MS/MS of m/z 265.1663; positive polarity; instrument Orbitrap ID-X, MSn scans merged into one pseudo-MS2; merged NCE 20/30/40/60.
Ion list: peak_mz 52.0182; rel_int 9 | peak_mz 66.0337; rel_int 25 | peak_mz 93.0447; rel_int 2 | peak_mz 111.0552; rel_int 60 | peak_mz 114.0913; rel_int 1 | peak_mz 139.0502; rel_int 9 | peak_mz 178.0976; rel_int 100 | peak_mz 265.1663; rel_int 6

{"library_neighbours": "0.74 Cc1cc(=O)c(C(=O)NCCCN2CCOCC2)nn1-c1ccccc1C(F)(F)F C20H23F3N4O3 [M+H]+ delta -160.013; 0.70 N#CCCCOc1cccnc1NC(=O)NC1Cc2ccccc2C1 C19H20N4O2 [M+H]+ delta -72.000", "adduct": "[M+H]+", "formula": "C13H20N4O2", "neutral_losses": "C4H9NO (morpholine) to 178.0976", "smiles": "Cc1cnc(C(=O)N(C)CCN2CCOCC2)cn1"}
